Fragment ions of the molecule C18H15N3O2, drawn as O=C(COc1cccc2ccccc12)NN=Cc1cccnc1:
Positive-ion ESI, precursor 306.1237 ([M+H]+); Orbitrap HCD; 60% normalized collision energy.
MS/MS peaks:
79.0413[98] / 93.0570[13] / 105.0445[100] / 106.0649[51] / 111.0312[8] / 119.0601[14] / 120.0554[22] / 129.0697[17] / 134.0599[7] / 134.0711[10] / 157.0648[10] / 162.0661[47]
